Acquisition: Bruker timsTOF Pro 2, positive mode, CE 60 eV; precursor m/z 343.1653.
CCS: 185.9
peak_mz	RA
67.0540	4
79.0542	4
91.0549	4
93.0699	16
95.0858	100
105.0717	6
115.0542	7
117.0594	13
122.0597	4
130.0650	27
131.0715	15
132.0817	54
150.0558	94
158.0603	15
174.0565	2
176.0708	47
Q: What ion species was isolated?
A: [M+H]+
Q: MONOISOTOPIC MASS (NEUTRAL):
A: 342.1580
Q: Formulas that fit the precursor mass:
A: C19H22N2O4 (+0.2 ppm), C16H29ClF2OS (-4.5 ppm), C15H18N8O2 (+8.0 ppm); 58 CHNOPSFCl formulas within 10 ppm
Q: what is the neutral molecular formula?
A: C19H22N2O4
Q: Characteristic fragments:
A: 91.0549 = benzyl/tropylium
Q: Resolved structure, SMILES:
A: O=C(O)c1ccc2c(c1)CCC(NC(=O)C1CCCC13CC3)C(=O)N2
